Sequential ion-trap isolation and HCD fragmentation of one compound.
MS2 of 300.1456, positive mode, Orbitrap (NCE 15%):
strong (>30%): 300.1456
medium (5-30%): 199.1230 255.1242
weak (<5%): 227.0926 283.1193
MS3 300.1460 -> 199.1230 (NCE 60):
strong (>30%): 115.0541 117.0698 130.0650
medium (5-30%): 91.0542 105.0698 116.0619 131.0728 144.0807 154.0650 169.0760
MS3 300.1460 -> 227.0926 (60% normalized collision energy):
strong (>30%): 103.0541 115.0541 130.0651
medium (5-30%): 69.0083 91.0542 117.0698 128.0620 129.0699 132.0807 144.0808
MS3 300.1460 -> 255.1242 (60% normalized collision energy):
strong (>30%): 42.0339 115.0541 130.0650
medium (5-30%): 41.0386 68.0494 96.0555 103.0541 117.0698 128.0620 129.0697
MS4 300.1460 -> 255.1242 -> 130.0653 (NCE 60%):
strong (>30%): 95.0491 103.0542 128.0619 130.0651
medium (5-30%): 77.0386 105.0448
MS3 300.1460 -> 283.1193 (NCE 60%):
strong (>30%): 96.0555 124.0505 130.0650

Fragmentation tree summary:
C15H18N5O2+ -(C3H7NO)-> C12H11N4O+
C15H18N5O2+ -(CH3NO)-> C14H15N4O+ -(C5H7N3O)-> C9H8N+
C15H18N5O2+ -(H3N)-> C15H15N4O2+
Question: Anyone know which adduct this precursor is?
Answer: [M+H]+
Question: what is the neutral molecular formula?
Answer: C15H17N5O2
Question: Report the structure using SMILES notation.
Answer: CCn1nncc1C(=O)N1Cc2ccccc2CC1C(N)=O
